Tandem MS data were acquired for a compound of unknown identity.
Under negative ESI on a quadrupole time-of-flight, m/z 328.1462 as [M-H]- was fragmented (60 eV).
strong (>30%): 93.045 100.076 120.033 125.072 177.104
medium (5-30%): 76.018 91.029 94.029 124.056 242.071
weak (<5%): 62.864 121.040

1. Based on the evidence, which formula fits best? C18H20FN3O2
2. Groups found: amide; benzene ring; pyridine; aryl fluoride
3. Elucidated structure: Cc1cc(NC(=O)c2ccc(NC(=O)C(C)(C)C)nc2)ccc1F
4. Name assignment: 6-(2,2-dimethylpropanamido)-N-(4-fluoro-3-methylphenyl)pyridine-3-carboxamide
